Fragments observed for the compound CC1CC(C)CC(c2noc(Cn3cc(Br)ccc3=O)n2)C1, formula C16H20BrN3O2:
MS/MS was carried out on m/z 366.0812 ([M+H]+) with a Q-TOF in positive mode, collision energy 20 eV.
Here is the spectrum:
<pre>
69.071 2
111.118 5
153.139 14
185.955 14
213.950 100
366.082 26
</pre>
CCS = 183.1
